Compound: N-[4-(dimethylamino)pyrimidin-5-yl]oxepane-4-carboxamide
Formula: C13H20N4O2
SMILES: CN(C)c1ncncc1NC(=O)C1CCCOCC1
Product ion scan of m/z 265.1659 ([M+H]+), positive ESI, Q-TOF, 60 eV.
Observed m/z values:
Intense (above 30% of base peak): [95.048, 96.056, 123.067, 124.074, 139.098]
Moderate (5-30%): [68.038, 69.045, 79.055, 80.038, 81.045, 81.071, 82.053, 83.061, 85.077, 94.041, 95.061, 109.064, 112.087, 137.082, 165.078]
